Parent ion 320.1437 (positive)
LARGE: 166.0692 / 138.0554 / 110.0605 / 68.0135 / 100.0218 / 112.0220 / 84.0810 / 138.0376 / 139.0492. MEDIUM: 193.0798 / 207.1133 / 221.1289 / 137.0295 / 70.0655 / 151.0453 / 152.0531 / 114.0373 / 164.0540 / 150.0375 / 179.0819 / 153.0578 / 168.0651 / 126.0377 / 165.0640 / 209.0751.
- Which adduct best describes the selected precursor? [M+H]+
- Neutral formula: C16H21N3O2S
- Assign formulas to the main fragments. 166.0692 C9H12NS+, 138.0554 C7H8NO2+, 110.0605 C6H8NO+, 100.0218 C4H6NS+, 68.0135 C3H2NO+
- What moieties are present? amide; piperidine; thiazole
- What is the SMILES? O=C(c1cc(C(C)C)no1)N1CCCCC1c1nc(C)cs1
- Which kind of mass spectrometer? Bruker timsTOF Pro 2
- Energy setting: 40 eV
- Collision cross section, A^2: 178.6
